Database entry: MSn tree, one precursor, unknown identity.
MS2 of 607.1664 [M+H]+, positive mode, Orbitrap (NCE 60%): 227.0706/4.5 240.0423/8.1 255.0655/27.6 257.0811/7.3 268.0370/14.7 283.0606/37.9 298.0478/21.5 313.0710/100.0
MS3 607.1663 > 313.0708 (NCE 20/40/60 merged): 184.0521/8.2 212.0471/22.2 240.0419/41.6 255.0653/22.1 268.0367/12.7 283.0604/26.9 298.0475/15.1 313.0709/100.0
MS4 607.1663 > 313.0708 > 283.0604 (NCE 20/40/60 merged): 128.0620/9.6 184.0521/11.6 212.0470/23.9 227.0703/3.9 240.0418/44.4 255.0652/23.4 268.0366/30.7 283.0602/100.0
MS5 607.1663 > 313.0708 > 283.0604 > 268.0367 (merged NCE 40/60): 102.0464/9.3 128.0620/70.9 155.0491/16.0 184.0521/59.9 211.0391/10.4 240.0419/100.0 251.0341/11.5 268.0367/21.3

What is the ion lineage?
C28H31O15+ -(C11H18O9)-> C17H13O6+ -(CH2O)-> C16H11O5+ -(CH3)-> C15H8O5+
{"formula": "C28H30O15", "smiles": "COc1cc2c(=O)c(-c3ccc4c(c3)OCO4)coc2cc1OC1OC(COC2OCC(O)(CO)C2O)C(O)C(O)C1O"}
